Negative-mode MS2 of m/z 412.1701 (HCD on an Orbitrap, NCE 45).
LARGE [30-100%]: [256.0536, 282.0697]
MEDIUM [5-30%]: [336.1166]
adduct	[M-H]-
formula	C22H27N3O3S
fragments	336.1166 C19H18N3OS-, 282.0697 C15H12N3OS-
rdbe	11
groups	methoxy, benzene ring, pyridine, thiazole
smiles	COCCOC1CCC(Nc2cc(=O)n(C)c3ccc(-c4cncs4)cc23)CC1
name	CD38 inhibitor 1
